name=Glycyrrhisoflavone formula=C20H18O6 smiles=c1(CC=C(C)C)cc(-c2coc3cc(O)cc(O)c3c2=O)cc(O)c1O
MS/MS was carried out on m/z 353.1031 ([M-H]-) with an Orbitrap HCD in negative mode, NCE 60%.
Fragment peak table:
s (over 30%): 151.0038 / 269.0462 / 284.0334 / 297.0414 / 298.0492
m (5 to 30%): 227.0355 / 241.0512 / 255.0305
